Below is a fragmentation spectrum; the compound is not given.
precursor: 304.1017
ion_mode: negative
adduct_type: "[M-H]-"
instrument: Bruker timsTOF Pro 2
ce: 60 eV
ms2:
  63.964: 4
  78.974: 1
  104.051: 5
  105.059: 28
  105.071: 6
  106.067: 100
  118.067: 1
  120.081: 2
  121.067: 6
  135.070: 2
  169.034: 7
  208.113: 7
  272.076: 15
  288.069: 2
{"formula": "C16H19NO3S", "groups": "alcohol, aniline nitrogen, sulfonamide, benzene ring", "smiles": "CCc1cccc(S(=O)(=O)Nc2cccc(CCO)c2)c1"}
